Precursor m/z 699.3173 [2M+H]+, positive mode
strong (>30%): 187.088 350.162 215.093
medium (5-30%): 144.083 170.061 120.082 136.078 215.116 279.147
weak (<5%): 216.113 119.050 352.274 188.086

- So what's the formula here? C19H19N5O2
- What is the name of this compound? 1-(4-{1-[(2-methylphenyl)formamido]ethyl}phenyl)-1H-1,2,3-triazole-4-carboxamide
- SMILES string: Cc1ccccc1C(=O)NC(C)c1ccc(-n2cc(C(N)=O)nn2)cc1
- Which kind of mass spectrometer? Bruker timsTOF Pro 2
- Which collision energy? 40 eV
- CCS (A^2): 263.9
